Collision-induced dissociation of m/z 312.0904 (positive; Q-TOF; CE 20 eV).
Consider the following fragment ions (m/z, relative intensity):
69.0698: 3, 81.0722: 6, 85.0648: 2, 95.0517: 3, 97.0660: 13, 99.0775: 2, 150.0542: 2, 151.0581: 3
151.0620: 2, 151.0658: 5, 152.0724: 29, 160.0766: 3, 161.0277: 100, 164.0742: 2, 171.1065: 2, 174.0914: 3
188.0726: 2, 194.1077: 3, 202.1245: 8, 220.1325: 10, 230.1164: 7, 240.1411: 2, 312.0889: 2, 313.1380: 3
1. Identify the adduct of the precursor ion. [M+H-CH3OH]+
2. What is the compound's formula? C15H21NO6S
3. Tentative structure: COC(=O)c1cccc(OC)c1NS(=O)(=O)CC1CCCCO1
